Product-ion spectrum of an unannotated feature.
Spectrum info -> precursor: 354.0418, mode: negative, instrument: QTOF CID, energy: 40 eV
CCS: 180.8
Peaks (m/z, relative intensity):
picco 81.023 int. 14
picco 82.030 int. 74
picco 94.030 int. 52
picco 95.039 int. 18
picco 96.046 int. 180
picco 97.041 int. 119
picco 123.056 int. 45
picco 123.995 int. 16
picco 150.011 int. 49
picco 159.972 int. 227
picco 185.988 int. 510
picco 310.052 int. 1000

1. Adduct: [M-H]-
2. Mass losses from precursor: CO2 (carbon dioxide) to 310.052
3. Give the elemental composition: C15H15Cl2N3O3
4. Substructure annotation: carboxylic acid, tertiary amine, aniline nitrogen, benzene ring, piperazine, aryl chloride
5. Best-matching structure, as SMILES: OC(=O)c1coc(CN2CCN(c3ccc(Cl)cc3Cl)CC2)n1
6. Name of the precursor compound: 2-{[4-(2,4-dichlorophenyl)piperazin-1-yl]methyl}-1,3-oxazole-4-carboxylic acid
